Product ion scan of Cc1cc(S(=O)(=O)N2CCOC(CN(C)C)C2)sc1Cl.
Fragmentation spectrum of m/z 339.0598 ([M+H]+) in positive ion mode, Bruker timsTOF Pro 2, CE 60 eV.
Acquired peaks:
strong (>30%): 87.0001 118.9727
medium (5-30%): 78.9406 130.9727 146.9674 194.9339 [C5H4ClO2S2+]
weak (<5%): 82.0653 [C5H8N+]
CCS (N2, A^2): 172.0
